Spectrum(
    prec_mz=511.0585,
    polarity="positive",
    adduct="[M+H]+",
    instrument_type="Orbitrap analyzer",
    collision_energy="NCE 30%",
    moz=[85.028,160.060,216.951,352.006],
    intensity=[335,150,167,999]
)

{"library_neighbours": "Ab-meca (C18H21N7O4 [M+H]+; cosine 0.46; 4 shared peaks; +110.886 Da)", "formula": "C18H19IN6O4", "fragments": "352.006 C12H11IN5+; 216.951 C7H6I+; 160.060 C6H10NO4+; 85.028 C4H5O2+", "class": "Nucleosides, nucleotides, and analogues / Purine nucleosides", "name": "Ib-meca", "smiles": "C1(O)C(O)C(C(=O)NC)OC1n1cnc2c(NCc3cccc(I)c3)ncnc21"}
